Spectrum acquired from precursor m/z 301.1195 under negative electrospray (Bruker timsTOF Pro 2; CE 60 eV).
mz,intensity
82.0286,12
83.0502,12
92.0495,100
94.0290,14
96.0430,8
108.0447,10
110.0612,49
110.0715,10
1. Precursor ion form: [M-H]-
2. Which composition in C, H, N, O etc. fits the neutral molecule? C16H18N2O4
3. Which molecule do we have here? 4-[(4,5-dimethyl-1,3-oxazol-2-yl)methyl]-2,3,4,5-tetrahydro-1,4-benzoxazepine-5-carboxylic acid
4. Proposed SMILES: Cc1nc(CN2CCOc3ccccc3C2C(=O)O)oc1C
